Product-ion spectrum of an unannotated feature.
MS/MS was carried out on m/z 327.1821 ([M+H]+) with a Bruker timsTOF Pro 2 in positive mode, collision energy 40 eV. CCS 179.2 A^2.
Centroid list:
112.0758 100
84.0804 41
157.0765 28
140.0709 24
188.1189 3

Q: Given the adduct [M+H]+, what is the neutral mass? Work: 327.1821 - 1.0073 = 326.1748 Da.
Against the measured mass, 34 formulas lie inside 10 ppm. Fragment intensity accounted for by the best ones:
C11H22N10S -0.4 ppm, 100%
C9H24FN8O2P +1.3 ppm, 100%
C18H22N4O2 +1.7 ppm, 100%
C11H19FN10O +6.4 ppm, 100%
C14H18N10 +9.9 ppm, 88%
C18H22N4O2 or C11H22N10S? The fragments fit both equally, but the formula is C18H22N4O2 (+1.7 ppm, RDBE 10).
Fragment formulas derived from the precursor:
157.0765 C10H9N2+, loss of C8H14N2O2
140.0709 C7H10NO2+, loss of C11H13N3
112.0758 C6H10NO+, loss of C12H13N3O
84.0804 C5H10N+, loss of C13H13N3O2; tetrahydropyridinium (piperidine type)
All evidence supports C18H22N4O2 with the connectivity CN(Cc1cc(-c2ccccc2)[nH]n1)C(=O)CN1CCCCC1=O.
